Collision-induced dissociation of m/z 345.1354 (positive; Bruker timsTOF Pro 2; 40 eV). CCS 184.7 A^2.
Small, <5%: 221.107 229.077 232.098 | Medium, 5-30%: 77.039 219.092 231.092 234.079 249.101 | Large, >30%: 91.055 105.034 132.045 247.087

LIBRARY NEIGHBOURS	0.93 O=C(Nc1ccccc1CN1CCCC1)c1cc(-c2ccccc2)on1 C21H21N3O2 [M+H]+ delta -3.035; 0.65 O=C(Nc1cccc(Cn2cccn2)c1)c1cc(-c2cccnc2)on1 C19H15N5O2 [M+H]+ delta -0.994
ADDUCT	[M+H]+
CANDIDATE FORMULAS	C13H21F4N2O2P (+1.3 ppm), C20H16N4O2 (+2.3 ppm), C16H22ClFN2O3 (-6.3 ppm), C25H16N2 (-9.4 ppm), C10H20N10S2 (-9.5 ppm); 72 CHNOPSFCl formulas within 10 ppm
FORMULA	C20H16N4O2
FRAGMENTS	247.087 C16H11N2O+; 132.045 C8H6NO+; 91.055 C7H7+
SMILES	O=C(Nc1ccccc1Cn1cccn1)c1cc(-c2ccccc2)on1
